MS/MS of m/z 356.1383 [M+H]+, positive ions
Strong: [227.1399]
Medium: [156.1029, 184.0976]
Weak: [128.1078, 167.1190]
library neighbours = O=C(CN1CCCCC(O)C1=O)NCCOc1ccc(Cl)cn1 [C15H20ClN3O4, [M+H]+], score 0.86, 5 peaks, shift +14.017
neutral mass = 355.1299
formula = C16H22ClN3O4
groups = amide, lactam, methoxy, pyridine, aryl chloride
smiles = COC1CCCCN(CC(=O)NCCOc2ncccc2Cl)C1=O
instrument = Bruker timsTOF Pro 2
collision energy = 20 eV
ccs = 174.4
